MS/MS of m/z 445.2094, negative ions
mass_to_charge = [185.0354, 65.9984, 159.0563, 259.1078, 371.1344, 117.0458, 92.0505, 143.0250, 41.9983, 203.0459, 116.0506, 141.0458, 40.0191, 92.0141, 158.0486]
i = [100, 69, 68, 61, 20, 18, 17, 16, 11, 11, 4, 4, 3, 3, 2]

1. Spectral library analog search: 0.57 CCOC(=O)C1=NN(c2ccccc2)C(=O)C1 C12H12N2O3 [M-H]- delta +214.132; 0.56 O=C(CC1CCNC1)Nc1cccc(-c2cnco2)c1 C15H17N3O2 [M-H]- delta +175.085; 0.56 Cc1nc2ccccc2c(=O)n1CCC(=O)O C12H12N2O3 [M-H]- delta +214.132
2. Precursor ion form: [M-H]-
3. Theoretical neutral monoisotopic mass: 446.2165
4. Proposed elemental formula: C22H30N4O6
5. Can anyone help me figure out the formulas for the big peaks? 185.0354 C10H5N2O2-, 159.0563 C9H7N2O-, 65.9984 C3NO-
6. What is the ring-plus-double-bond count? 10
7. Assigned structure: CC(C)(C)OC(=O)Nc1ccc(-c2cc(C(=O)NCCCCCCC(=O)NO)no2)cc1
8. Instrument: Orbitrap ID-X, MSn scans merged into one pseudo-MS2
9. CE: merged NCE 15/20/40/60
